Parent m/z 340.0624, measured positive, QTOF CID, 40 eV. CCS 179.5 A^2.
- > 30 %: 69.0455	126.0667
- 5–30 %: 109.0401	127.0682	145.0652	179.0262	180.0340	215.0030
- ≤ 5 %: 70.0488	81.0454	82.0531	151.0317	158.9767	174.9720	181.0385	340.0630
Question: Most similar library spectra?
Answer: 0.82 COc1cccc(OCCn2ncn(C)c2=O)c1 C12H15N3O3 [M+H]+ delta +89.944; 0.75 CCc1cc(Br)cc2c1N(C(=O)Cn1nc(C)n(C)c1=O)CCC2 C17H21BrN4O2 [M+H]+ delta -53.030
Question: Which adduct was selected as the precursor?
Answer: [M+H]+
Question: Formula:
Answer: C15H15Cl2N3O2
Question: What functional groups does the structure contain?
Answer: amide; benzene ring; imidazole; aryl chloride
Question: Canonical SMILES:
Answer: O=C(Cn1ccnc1)NC1CCCOc2c1ccc(Cl)c2Cl
